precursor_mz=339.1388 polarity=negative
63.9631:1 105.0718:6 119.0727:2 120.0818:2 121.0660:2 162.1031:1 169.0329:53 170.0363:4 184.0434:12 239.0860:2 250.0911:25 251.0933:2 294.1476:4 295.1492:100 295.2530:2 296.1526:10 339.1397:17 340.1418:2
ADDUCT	[M-H]-
FORMULA	C16H24N2O4S
FRAGMENTS	295.1492 C15H23N2O2S-; 250.0911 C13H16NO2S-; 184.0434 C8H10NO2S-; 169.0329 C8H9O2S-; 105.0718 C8H9-
SMILES	CCc1ccc(S(=O)(=O)N2CC(C(=O)O)CC(N(C)C)C2)cc1
INSTRUMENT	Bruker timsTOF Pro 2
COLLISION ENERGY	stepped 20/40/60 eV
CCS	186.7
